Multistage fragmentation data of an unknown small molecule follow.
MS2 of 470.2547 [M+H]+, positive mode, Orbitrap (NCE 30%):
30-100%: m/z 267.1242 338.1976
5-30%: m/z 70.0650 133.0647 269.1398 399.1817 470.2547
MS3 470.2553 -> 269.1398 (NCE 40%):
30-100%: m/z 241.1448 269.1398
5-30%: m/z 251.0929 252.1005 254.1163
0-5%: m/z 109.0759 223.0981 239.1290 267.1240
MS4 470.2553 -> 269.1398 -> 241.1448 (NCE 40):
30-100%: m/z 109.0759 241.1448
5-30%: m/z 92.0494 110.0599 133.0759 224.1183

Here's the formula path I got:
C28H32N5O2+ -(C13H15NO)-> C15H17N4O+ -(CO)-> C14H17N4+
formula	C28H31N5O2
class	Organoheterocyclic compounds / Pyrrolopyrimidines
smiles	C1CC(N2C(=O)C(C)(C)c3cnc(Nc4cccc(CN5CCCC5)c4)nc32)c2cccc(O)c21
